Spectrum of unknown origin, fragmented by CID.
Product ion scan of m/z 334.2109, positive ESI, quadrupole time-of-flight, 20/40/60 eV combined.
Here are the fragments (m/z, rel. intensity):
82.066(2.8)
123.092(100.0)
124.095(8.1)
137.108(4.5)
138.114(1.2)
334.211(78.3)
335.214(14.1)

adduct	[M+H]+
formula	C16H26F3N3O
smiles	Cc1nn(C)c(C)c1CCC(=O)N(CC(C)(C)C)CC(F)(F)F
